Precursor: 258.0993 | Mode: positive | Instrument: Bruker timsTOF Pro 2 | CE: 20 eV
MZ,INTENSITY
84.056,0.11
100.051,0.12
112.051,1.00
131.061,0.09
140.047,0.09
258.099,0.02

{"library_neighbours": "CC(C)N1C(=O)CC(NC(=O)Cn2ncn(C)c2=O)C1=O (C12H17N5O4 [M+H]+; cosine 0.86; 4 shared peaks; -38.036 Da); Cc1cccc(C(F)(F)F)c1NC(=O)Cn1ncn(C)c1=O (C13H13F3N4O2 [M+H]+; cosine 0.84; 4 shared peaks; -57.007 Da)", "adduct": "[M+H]+", "neutral_mass": "257.0913", "formula": "C12H11N5O2", "precursor_ion": "C12H12N5O2+", "fragments": "131.061 C8H7N2+, 112.051 C4H6N3O+, 100.051 C3H6N3O+, 84.056 C3H6N3+", "groups": "benzene ring", "smiles": "Cn1cnc(=O)n1Cc1nc(-c2ccccc2)no1"}
